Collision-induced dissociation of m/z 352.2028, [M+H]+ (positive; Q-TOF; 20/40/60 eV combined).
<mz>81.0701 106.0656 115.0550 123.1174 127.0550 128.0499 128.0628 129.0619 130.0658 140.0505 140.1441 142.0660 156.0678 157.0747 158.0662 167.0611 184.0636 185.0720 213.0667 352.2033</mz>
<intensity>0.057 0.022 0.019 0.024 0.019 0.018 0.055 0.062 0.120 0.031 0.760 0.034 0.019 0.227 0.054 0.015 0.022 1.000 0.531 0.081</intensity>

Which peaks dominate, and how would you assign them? 213.0667 C12H9N2O2+, 185.0720 C11H9N2O+, 140.1441 C9H18N+, 81.0701 C6H9+. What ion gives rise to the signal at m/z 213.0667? C12H9N2O2+. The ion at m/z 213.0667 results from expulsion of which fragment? C9H17N. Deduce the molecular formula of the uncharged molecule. C21H25N3O2. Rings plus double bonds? 11. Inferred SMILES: O=C(Cn1nc(-c2ccccc2)ccc1=O)N1CCCC2(CCCC2)C1. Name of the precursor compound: 2-(2-{7-azaspiro[4.5]decan-7-yl}-2-oxoethyl)-6-phenyl-2,3-dihydropyridazin-3-one.
